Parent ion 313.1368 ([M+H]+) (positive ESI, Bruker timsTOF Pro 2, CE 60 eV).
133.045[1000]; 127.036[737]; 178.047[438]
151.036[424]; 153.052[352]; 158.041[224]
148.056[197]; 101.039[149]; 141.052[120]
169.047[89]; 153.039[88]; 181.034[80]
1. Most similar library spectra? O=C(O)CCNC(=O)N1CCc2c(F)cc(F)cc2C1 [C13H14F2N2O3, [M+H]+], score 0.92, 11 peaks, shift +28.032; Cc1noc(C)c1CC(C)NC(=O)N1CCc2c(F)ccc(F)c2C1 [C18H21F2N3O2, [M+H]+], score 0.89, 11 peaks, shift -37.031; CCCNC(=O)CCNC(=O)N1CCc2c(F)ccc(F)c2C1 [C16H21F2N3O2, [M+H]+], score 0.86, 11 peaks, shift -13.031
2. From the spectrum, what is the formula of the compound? C15H18F2N2O3
3. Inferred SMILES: COC(=O)CCCNC(=O)N1CCc2c(F)ccc(F)c2C1
